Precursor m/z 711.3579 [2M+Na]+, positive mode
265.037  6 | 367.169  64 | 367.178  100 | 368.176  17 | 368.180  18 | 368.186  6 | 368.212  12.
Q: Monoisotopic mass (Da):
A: 344.1848
Q: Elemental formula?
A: C18H24N4O3
Q: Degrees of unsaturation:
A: 9
Q: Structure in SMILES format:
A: O=C(CCC1CCCCC1)NCC(=O)Nc1ccc2[nH]c(=O)[nH]c2c1
Q: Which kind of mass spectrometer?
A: Bruker timsTOF Pro 2
Q: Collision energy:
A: 20 eV
Q: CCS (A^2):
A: 261.8
